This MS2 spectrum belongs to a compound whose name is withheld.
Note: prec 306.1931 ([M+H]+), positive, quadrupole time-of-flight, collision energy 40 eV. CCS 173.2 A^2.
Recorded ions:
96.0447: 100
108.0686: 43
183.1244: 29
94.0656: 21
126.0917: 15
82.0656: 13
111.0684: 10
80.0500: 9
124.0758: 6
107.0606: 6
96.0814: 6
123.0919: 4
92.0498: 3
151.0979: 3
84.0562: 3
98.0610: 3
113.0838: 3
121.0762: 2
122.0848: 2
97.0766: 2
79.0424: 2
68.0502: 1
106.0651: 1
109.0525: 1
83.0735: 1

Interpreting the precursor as [M+H]+ gives M = 306.1931 - 1.0073, i.e. 305.1858 Da.
Of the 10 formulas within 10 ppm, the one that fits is C15H23N5O2 (+2.1 ppm, RDBE 7).
Can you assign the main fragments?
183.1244 C8H15N4O+, loss of C7H9NO
126.0917 C7H12NO+, loss of C8H12N4O
108.0686 C6H8N2+, loss of C9H16N3O2
96.0447 C5H6NO+, loss of C10H18N4O
94.0656 C6H8N+, loss of C9H16N4O2
Product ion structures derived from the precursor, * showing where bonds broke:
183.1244 *N1CC(OC)C(c2cn(C)nn2)C1
126.0917 *Cc1c(CC)noc1C
Annotation: CCc1noc(C)c1CN1CC(OC)C(c2cn(C)nn2)C1, C15H23N5O2
Configuration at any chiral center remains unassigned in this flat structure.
